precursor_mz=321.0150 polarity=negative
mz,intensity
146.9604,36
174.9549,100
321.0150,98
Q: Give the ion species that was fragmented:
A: [M-H]-
Q: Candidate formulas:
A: C7H14ClF2N4O2PS (-2.8 ppm), C17H10N2OS2 (-3.7 ppm), C11H9F3N2O4S (-3.8 ppm); 53 CHNOPSFCl formulas within 5 ppm
Q: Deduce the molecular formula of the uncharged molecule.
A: C17H10N2OS2
Q: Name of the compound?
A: 2-oxo-4-(2-thienyl)-1,5-dihydro-2H-thiochromeno[4,3-b]pyridine-3-carbonitrile
Q: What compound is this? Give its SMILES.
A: N#Cc1c(-c2cccs2)c2c([nH]c1=O)-c1ccccc1SC2
Q: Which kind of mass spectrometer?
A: Orbitrap ID-X
Q: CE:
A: NCE 20/60 merged
